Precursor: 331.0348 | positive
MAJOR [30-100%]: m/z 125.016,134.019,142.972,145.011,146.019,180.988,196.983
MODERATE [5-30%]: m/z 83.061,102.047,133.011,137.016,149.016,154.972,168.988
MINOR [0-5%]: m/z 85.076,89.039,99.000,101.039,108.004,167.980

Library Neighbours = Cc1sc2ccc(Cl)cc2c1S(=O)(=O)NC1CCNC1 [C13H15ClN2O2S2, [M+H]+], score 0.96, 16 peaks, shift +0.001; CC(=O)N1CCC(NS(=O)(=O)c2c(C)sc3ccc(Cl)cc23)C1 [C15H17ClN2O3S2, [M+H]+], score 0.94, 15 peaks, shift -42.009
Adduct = [M+H]+
Neutral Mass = 330.0263
Candidate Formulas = C13H15ClN2O2S2 (+3.6 ppm), C11H11N2O8P (+6.7 ppm), C7H15F4N2O2PS2 (+8.0 ppm); 116 CHNOPSFCl formulas within 10 ppm
Formula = C13H15ClN2O2S2
Smiles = Cc1sc2ccc(Cl)cc2c1S(=O)(=O)N1CCC(N)C1
Instrument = Bruker timsTOF Pro 2
Collision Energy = 60 eV
Ccs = 176.8
